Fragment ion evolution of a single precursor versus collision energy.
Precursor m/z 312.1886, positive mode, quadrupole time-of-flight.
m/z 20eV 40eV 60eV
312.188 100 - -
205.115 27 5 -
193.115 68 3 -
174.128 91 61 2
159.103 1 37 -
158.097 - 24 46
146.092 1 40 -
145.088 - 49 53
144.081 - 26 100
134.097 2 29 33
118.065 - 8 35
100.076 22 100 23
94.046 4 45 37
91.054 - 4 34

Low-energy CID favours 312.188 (C16H24F2N3O+), whereas high-energy CID favours 144.081 (C10H10N+).
Q: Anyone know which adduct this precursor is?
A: [M+H]+
Q: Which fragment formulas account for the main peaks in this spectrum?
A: 205.115 C9H15F2N2O+; 193.115 C8H15F2N2O+; 159.103 C11H13N+; 158.097 C8H13FNO+; 145.088 C10H11N+; 144.081 C10H10N+; 134.097 C9H12N+; 118.065 C8H8N+
Q: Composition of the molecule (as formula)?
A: C16H23F2N3O
Q: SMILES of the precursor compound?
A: CCC1CN(C)c2ccccc2CN1C(=O)C(N)CC(F)F
